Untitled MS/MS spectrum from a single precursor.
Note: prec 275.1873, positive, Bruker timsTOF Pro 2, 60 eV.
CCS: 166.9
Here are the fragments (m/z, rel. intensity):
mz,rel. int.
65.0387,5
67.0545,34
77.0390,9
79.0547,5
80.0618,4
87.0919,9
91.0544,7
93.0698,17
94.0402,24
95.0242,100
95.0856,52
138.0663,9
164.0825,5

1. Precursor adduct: [M+H]+
2. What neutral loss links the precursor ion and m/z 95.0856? C8H12N4O
3. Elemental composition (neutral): C15H22N4O
4. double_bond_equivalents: 7
5. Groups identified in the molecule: amide, tertiary amine, piperazine, pyrazole
6. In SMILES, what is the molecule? O=C(c1cc[nH]n1)N1CCN(C2CC3CCC2C3)CC1
7. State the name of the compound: 1-{bicyclo[2.2.1]heptan-2-yl}-4-(1H-pyrazole-3-carbonyl)piperazine
